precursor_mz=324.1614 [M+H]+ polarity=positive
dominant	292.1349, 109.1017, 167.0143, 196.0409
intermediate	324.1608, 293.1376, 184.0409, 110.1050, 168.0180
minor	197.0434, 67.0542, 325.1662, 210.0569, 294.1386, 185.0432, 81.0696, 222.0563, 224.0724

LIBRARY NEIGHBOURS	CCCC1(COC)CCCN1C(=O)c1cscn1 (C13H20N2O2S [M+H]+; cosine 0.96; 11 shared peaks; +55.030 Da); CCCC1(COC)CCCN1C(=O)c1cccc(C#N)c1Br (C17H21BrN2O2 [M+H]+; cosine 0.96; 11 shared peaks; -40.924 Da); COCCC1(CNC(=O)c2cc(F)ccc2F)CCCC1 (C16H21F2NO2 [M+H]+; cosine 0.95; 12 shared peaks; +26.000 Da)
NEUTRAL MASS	323.1533
FORMULA	C17H22FNO4
PRECURSOR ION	C17H23FNO4+
SMILES	C1CCN(C(=O)c2ccc(C(=O)O)cc2F)C1(CCC)COC
INSTRUMENT	Bruker timsTOF Pro 2
COLLISION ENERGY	20 eV
CCS	174.3
